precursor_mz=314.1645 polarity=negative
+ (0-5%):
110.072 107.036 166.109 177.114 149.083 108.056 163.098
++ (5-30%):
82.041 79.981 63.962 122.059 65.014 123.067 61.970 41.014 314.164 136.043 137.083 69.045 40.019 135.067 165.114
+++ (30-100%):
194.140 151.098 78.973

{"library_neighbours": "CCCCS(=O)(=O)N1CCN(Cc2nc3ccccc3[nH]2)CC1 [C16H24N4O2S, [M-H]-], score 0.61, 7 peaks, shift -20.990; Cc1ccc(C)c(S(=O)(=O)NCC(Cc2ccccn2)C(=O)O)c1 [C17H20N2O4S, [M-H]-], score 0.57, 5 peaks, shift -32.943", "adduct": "[M-H]-", "formula": "C13H25N5O2S", "smiles": "CCCCS(=O)(=O)NCCNc1cc(NCC)nc(C)n1", "instrument": "Orbitrap ID-X, MSn scans merged into one pseudo-MS2", "collision_energy": "NCE 20/30/40/60 merged"}
